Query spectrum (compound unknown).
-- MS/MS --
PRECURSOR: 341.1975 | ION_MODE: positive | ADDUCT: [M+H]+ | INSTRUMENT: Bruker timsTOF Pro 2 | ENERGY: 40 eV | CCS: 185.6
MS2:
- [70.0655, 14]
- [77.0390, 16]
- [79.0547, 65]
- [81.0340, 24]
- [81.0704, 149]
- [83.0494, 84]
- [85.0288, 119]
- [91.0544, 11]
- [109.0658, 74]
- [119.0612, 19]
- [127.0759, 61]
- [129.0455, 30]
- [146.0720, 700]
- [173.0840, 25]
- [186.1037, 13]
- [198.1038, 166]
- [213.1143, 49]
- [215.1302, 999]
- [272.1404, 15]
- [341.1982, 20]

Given [M+H]+, one obtains M = 341.1975 - 1.0073 = 340.1902 Da.
Of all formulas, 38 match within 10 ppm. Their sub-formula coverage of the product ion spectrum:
C19H24N4O2 +0.9 ppm, 100%
C16H25FN4O3 -2.5 ppm, 100%
C17H29N2O3P -4.0 ppm, 99%
C12H21FN10O +5.4 ppm, 100%
Tied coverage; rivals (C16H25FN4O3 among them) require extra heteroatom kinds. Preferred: C19H24N4O2, +0.9 ppm, RDBE 10.
Assigned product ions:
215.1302 C12H15N4+, loss of C7H10O2
198.1038 C12H12N3+, loss of C7H13NO2
146.0720 C8H8N3+, loss of C11H17NO2
109.0658 C7H9O+, loss of C12H16N4O
85.0288 C4H5O2+, loss of C15H20N4
83.0494 C5H7O+, loss of C14H18N4O
81.0704 C6H9+, loss of C13H16N4O2
Substructures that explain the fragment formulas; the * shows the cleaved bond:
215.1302 *Nc1nc2ccccc2nc1N1CCCC1
198.1038 *c1nc2ccccc2nc1N1CCCC1
146.0720 *Nc1nc2ccccc2nc1*
83.0494 *C1CCCOC1
Conclusion: 2-(oxan-3-yl)-N-[3-(pyrrolidin-1-yl)quinoxalin-2-yl]acetamide, C19H24N4O2, O=C(CC1CCCOC1)Nc1nc2ccccc2nc1N1CCCC1.
